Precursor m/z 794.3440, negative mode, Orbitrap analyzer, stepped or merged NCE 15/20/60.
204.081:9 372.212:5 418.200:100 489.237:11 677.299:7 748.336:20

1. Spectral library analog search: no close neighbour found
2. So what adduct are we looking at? [M+HCOO]-
3. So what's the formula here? C39H51N5O8S
4. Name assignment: DBCO-PEG4-Biotin
5. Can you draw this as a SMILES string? O=C(CCCCC1SCC2NC(=O)NC21)NCCOCCOCCOCCOCCC(=O)NCCC(=O)N1Cc2ccccc2C#Cc2ccccc21
